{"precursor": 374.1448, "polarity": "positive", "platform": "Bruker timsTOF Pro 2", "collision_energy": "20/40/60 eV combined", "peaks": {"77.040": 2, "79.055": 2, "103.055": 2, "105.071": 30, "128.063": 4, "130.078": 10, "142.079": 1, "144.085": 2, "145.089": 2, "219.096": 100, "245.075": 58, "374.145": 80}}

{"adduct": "[M+H]+", "formula": "C18H20FN5OS", "smiles": "Cc1cccc(Cc2sc(NC(=O)Nc3cnn(CCF)c3)nc2C)c1"}
